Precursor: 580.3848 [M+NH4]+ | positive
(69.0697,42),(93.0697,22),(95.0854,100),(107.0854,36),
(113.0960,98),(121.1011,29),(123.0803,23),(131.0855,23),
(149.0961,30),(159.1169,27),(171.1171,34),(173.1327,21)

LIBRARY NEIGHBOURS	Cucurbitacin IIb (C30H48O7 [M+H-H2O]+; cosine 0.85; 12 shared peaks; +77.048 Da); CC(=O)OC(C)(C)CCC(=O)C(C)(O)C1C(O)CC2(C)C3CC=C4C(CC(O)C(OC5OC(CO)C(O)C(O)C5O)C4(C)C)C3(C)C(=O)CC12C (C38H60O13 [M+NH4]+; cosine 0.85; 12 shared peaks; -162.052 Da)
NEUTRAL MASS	562.3506
CANDIDATE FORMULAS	C28H46F4N4O3 (+0.7 ppm), C32H50O8 (+0.7 ppm), C27H53F3O6S (-0.9 ppm), C28H54F4O2S2 (+1.5 ppm), C26H52ClN6O3P (-3.1 ppm); 92 CHNOPSFCl formulas within 5 ppm
FORMULA	C32H50O8
FRAGMENTS	171.1171 C13H15+; 113.0960 C7H13O+; 107.0854 C8H11+; 95.0854 C7H11+; 69.0697 C5H9+
CLASS	Steroids and steroid derivatives / Cucurbitacins
NP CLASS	Terpenoids / Triterpenoids / Cucurbitane triterpenoids
SMILES	CC(=O)OC(C)(C)CCC(=O)C(C)(O)C1C(O)CC2(C)C3CC=C4C(CC(O)C(O)C4(C)C)C3(C)C(=O)CC12C
NAME	Cucurbitacin IIa
REPORTED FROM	Hemsleya pengxianensis, Hemsleya graciliflora and others
INSTRUMENT	Orbitrap ID-X
COLLISION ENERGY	60% (normalized)
